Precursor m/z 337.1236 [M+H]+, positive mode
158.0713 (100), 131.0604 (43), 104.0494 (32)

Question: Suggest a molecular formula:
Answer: C17H16N6S
Question: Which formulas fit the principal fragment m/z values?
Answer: 158.0713 C9H8N3+; 104.0494 C7H6N+
Question: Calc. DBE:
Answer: 13
Question: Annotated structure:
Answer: CCc1cc2c(NCc3ccc(-n4cncn4)cc3)ncnc2s1
Question: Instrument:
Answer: Orbitrap ID-X
Question: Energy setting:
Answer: NCE 45%
